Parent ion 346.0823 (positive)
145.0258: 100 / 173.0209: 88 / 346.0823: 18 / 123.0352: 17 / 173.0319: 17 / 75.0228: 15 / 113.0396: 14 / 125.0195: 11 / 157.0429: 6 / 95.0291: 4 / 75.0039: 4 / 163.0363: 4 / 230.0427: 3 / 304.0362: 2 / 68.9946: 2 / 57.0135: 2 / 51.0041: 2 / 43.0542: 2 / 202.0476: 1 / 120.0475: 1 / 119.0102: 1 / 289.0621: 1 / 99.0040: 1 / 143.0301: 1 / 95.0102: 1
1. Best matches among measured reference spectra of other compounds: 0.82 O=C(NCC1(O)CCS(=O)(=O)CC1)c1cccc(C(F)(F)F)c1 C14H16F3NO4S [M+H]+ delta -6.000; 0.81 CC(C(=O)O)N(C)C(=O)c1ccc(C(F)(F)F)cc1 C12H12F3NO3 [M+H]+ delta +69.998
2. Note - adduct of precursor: [M+H]+
3. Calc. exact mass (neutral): 345.0759
4. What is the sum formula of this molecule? C14H14F3N3O2S
5. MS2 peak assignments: 173.0209 C8H4F3O+; 157.0429 C6H9N2OS+; 145.0258 C7H4F3+; 125.0195 C7H3F2+; 75.0228 C6H3+
6. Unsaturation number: 8
7. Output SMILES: CCCSc1nnc(CNC(=O)c2cccc(C(F)(F)F)c2)o1
8. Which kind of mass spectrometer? Orbitrap ID-X, MSn scans merged into one pseudo-MS2
9. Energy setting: NCE 20/30/40/60 merged
